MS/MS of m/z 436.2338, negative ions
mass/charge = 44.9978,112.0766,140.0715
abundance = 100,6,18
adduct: [M+HCOO]-
formula: C22H33NO5
smiles: CC(=O)NC(C(=O)OC1CCC(C)(C)C2CC=C3C(=O)OCC3C12C)C(C)C
name: Berkedrimane A
reported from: Penicillium solitum
instrument: Orbitrap ID-X
collision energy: 60% (normalized)
